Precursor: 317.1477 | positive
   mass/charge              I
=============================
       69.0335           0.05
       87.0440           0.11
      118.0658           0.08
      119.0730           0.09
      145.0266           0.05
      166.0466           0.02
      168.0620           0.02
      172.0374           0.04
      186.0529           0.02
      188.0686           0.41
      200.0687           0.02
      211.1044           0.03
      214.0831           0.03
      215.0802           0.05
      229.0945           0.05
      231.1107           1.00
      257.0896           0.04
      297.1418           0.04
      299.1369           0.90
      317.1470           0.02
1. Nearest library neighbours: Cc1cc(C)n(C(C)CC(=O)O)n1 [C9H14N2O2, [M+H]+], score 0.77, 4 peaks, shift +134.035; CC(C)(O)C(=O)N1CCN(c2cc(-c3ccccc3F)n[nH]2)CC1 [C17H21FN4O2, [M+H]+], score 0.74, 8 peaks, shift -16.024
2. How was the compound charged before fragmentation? [M+H]+
3. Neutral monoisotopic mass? 316.1399
4. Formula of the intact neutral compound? C15H19F3N2O2
5. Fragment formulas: 299.1369 C15H18F3N2O+, 231.1107 C11H14F3N2+, 188.0686 C9H9F3N+
6. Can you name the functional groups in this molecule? amide, alcohol, aniline nitrogen, benzene ring, piperazine, trifluoromethyl
7. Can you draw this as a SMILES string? O=C(CCCO)N1CCN(c2ccc(C(F)(F)F)cc2)CC1
8. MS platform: Bruker timsTOF Pro 2
9. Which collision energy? stepped 20/40/60 eV
10. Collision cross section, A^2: 176.5
